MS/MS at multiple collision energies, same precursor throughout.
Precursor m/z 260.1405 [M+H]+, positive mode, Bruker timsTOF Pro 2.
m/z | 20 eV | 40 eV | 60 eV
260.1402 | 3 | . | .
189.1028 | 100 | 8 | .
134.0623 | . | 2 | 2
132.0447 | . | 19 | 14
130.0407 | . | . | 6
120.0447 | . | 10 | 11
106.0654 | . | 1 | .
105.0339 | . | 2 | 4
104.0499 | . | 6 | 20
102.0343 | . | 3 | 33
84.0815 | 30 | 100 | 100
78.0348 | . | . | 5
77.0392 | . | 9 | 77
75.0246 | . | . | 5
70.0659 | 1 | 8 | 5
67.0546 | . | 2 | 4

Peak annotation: 132.0447 C8H6NO+, 120.0447 C7H6NO+, 104.0499 C7H6N+, 102.0343 C7H4N+, 84.0815 C5H10N+, 77.0392 C6H5+. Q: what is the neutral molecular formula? C14H17N3O2. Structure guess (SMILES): CC(NC1CC1)C(=O)NCc1noc2ccccc12.
